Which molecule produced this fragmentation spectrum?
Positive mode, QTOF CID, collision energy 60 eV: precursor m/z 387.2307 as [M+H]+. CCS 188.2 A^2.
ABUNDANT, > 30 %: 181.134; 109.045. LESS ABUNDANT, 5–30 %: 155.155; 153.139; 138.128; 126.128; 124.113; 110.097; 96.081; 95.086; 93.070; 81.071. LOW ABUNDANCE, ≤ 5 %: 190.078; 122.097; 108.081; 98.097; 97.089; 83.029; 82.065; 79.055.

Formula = C20H27FN6O
Smiles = CN1CCCC2(CCN(C(=O)NCc3ncn(Cc4cccc(F)c4)n3)C2)C1
